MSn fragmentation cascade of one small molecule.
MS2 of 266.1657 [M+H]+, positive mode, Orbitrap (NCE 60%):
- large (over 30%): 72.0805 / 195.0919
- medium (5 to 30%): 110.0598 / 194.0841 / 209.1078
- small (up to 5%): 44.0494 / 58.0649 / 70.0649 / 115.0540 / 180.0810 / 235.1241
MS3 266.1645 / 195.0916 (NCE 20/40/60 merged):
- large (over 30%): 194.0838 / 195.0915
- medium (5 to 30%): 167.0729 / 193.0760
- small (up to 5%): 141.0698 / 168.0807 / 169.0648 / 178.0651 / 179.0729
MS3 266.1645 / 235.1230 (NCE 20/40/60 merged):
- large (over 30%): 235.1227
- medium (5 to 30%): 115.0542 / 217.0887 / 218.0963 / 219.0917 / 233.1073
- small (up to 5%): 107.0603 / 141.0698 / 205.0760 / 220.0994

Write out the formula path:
C17H20N3+, minus C4H9N gives C13H11N2+
C17H20N3+, minus CH5N gives C16H15N2+
1. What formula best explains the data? C17H19N3
2. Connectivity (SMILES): CN1CCN2c3ncccc3Cc3ccccc3C2C1
3. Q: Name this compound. mirtazapine
